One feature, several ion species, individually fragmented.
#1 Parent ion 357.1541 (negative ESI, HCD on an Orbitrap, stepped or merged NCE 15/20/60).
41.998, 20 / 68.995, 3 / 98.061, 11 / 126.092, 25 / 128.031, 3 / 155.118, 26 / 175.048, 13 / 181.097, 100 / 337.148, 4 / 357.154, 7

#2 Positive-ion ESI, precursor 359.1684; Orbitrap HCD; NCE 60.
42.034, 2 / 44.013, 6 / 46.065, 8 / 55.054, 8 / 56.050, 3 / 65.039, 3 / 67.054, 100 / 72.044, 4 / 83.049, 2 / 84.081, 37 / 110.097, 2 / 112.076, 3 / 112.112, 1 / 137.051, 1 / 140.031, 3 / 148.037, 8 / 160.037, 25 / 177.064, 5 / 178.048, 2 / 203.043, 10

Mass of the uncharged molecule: 358.1614 from 357.1541 as [M-H]-, 358.1611 from 359.1684 as [M+H]+.
Formula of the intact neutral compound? C16H21F3N4O2. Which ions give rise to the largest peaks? from the [M-H]- precursor, 181.097 C9H13N2O2-; 175.048 C7H6F3N2-; 155.118 C8H15N2O-; 126.092 C7H12NO-; 41.998 CNO-. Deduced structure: CCNC(=O)C1(CNC(=O)NCc2cnccc2C(F)(F)F)CCC1.
